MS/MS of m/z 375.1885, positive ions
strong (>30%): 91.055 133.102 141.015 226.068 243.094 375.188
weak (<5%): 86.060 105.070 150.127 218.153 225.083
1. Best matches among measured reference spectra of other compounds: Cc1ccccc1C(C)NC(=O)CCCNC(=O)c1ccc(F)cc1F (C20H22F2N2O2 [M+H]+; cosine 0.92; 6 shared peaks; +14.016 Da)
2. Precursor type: [M+H]+
3. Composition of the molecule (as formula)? C21H24F2N2O2
4. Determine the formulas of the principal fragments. 243.094 C11H13F2N2O2+; 226.068 C11H10F2NO2+; 141.015 C7H3F2O+
5. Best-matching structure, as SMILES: CC(C)C(NC(=O)CCCNC(=O)c1ccc(F)cc1F)c1ccccc1
6. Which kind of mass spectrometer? Bruker timsTOF Pro 2
7. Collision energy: 20 eV
8. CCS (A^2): 194.3
